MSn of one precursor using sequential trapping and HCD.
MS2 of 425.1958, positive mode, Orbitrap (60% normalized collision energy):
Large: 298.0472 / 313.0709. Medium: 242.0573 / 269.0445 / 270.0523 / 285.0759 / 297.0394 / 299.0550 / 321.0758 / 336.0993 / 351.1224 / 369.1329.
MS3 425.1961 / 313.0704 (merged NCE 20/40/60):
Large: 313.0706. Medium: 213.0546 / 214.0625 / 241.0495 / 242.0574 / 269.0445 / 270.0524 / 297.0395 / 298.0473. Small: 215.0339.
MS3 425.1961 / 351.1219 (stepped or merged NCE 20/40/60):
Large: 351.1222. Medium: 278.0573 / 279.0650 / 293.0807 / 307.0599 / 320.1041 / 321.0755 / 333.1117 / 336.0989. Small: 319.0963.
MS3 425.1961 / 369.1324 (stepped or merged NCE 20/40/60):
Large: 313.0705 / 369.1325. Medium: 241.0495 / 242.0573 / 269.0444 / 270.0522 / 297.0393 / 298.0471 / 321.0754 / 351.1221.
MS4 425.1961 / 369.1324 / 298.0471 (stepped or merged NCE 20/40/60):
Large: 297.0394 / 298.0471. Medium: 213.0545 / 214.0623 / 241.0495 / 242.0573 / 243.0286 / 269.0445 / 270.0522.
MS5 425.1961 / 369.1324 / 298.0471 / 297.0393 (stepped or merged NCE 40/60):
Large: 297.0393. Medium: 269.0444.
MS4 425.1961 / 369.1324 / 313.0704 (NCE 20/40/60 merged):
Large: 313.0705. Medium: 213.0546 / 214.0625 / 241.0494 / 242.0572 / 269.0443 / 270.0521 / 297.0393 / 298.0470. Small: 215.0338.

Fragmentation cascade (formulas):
C25H29O6+, minus C8H16 gives C17H13O6+
C25H29O6+, minus C4H10O gives C21H19O5+
C25H29O6+, minus C4H8 gives C21H21O6+, minus C5H11 gives C16H10O6+, minus H gives C16H9O6+
C25H29O6+, minus C4H8 gives C21H21O6+, minus C4H8 gives C17H13O6+
{"adduct": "[M+H]+", "formula": "C25H28O6", "class": "Organoheterocyclic compounds / Benzopyrans", "np_class": "Shikimates and Phenylpropanoids > Xanthones", "smiles": "COc1cc2oc3cc(O)c(CC=C(C)C)c(O)c3c(=O)c2c(CC=C(C)C)c1OC", "name": "Cowaxanthone B", "reported_from": "Garcinia cowa"}
